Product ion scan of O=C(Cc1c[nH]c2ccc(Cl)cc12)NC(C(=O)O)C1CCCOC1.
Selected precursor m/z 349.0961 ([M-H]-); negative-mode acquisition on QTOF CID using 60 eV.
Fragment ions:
S (>30%): 158.0826 [C7H12NO3-]
M (5-30%): 150.0110 [C8H5ClN-],162.0107 [C9H5ClN-]
W (<5%): 128.0501 [C9H6N-],190.0050 [C10H5ClNO-]
CCS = 188.2
